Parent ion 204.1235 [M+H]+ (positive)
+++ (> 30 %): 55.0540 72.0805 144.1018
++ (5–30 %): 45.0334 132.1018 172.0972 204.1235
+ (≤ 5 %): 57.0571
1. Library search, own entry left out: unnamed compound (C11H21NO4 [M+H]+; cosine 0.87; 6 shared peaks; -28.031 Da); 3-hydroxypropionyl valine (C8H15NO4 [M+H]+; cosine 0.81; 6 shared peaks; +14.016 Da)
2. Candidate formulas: C9H17NO4 (+2.3 ppm), C10H13N5 (-4.3 ppm)
3. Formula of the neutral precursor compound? C9H17NO4
4. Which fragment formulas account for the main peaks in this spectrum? 172.0972 C8H14NO3+; 144.1018 C7H14NO2+; 132.1018 C6H14NO2+; 72.0805 C4H10N+; 55.0540 C4H7+; 45.0334 C2H5O+
5. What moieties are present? ester, amide, alcohol, methoxy
6. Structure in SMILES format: COC(=O)C(NC(=O)C(C)O)C(C)C
7. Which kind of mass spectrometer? Orbitrap ID-X
8. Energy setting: NCE 15/20/60 merged
